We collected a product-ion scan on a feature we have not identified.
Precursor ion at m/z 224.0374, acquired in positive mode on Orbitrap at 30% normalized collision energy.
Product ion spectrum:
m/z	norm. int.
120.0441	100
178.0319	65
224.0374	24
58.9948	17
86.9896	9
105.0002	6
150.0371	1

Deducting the [M+H]+ adduct from the precursor gives 224.0374 - 1.0073 = 223.0301 Da.
There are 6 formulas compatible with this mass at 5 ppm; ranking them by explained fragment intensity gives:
C10H9NO3S -0.9 ppm, 100%
C5H10ClN5OS +3.0 ppm, 14%
C5H9F4NO2S +5.0 ppm, 12%
C8H11F2NS2 +0.1 ppm, 9%
The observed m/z 178.0319 matches C9H8NOS+, which is contained in C10H9NO3S and absent from C5H10ClN5OS.
Best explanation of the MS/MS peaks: C10H9NO3S (-0.9 ppm, RDBE 7).
Can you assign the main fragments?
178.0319 C9H8NOS+, loss of formic acid (or H2O + CO) (CH2O2)
120.0441 C7H6NO+, loss of C3H4O2S
105.0002 C3H5O2S+, loss of C7H5NO
86.9896 C3H3OS+, loss of C7H7NO2
58.9948 C2H3S+, loss of C8H7NO3
Proposed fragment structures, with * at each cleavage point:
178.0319 *C1CSC(c2ccccc2O)=N1
120.0441 *N=C(*)c1ccccc1O
105.0002 *SCC(*)C(=O)O
Compound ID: Dihydroaeruginoic acid; molecular formula C10H9NO3S; SMILES O=C(O)C1CSC(c2ccccc2O)=N1
NP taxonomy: Alkaloids / Serine alkaloids
Taxa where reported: Zymoseptoria tritici, Septoria tritici
